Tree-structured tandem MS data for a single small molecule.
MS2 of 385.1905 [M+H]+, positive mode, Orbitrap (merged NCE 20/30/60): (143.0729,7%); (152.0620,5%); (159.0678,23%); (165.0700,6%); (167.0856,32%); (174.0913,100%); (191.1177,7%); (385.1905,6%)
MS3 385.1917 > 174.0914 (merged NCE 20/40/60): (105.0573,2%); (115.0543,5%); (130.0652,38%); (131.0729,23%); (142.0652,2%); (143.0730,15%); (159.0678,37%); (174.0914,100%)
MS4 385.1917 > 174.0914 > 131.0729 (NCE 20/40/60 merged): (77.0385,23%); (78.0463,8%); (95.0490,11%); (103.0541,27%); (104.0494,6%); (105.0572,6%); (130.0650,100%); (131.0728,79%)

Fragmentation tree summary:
C25H25N2O2+ -(C14H13NO)-> C11H12NO+ -(C2H3O)-> C9H9N+
1. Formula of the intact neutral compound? C25H24N2O2
2. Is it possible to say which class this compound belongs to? Benzenoids > Benzene and substituted derivatives > Diphenylmethanes
3. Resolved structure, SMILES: COc1ccc2[nH]cc(CCNC(=O)C(c3ccccc3)c3ccccc3)c2c1
